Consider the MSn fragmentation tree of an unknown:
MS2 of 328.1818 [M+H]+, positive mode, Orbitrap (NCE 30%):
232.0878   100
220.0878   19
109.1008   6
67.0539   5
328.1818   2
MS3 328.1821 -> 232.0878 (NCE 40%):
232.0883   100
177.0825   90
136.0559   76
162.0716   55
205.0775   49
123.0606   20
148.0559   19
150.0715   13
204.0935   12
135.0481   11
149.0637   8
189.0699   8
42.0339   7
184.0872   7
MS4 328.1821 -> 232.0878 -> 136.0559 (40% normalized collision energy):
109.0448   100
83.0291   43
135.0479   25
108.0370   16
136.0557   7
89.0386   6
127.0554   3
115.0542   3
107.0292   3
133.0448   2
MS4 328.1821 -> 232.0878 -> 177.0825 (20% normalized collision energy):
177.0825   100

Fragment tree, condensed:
C19H23FN3O+ -(C7H12)-> C12H11FN3O+ -(C2HNO)-> C10H10FN2+
formula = C19H22FN3O
smiles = Cc1ccc(-n2ccnc(NCCC3=CCCCC3)c2=O)cc1F
